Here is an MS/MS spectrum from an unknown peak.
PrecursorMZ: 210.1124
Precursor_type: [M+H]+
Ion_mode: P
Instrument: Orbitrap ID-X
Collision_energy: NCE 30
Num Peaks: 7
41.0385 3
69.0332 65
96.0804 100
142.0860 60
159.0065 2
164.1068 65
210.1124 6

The [M+H]+ assignment implies a neutral mass of 210.1124 - 1.0073 = 209.1051 Da.
Against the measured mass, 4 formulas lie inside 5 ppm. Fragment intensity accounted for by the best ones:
C11H15NO3 -0.3 ppm, 99%
C9H17F2NS +0.7 ppm, 35%
C6H16ClN5O +3.8 ppm, 1%
C5H16N5O2P +4.6 ppm, 23%
Alternative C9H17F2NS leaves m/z 164.1068 unexplained; C11H15NO3 annotates it as C10H14NO+.
Fragment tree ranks C11H15NO3 first (-0.3 ppm, RDBE 5).
Annotated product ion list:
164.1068 C10H14NO+, loss of formic acid (or H2O + CO) (CH2O2)
142.0860 C7H12NO2+, loss of C4H4O
96.0804 C6H10N+, loss of C5H6O3
69.0332 C4H5O+, loss of C7H11NO2
Cleaved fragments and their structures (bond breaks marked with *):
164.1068 *C1C2CCC(C2)N1C(=O)C1CC1
142.0860 *N1C2CCC(C2)C1C(=O)O
96.0804 *C1C2CCC(C2)N1*
69.0332 *C(=O)C1CC1
The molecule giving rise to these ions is O=C(O)C1C2CCC(C2)N1C(=O)C1CC1 (C11H15NO3).
